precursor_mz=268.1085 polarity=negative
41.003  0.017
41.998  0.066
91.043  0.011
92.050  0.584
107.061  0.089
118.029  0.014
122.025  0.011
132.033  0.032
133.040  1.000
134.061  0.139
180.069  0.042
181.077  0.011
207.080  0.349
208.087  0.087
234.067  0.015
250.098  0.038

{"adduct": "[M-H]-", "neutral_mass": "269.1164", "formula": "C15H15N3O2", "fragments": "207.080 C13H9N3-; 133.040 C7H5N2O-; 92.050 C6H6N-", "smiles": "c1(NC(=O)c2ccc(NC(C)=O)cc2)ccccc1N", "name": "Tacedinaline", "instrument": "Orbitrap ID-X", "collision_energy": "NCE 60"}
